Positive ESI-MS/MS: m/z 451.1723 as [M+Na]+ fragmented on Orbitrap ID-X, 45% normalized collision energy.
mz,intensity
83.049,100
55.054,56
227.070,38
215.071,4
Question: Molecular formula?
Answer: C24H28O7
Question: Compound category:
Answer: Coumarins and derivatives
Question: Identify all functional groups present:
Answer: ester, benzene ring
Question: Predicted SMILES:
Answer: CC=C(C)C(=O)OC1C(OC(=O)CC(C)C)c2c(ccc3ccc(=O)oc23)OC1(C)C
Question: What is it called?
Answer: Praeruptorin E
Question: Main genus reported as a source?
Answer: Rhinacanthus
